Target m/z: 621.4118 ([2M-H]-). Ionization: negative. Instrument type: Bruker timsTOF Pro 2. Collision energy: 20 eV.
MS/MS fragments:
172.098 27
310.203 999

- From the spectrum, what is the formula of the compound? C17H29NO4
- Can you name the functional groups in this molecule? carboxylic acid, amide
- Putative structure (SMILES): C1(N(CCC(=O)O)C(=O)CC2CCCCCC2)CCOCC1
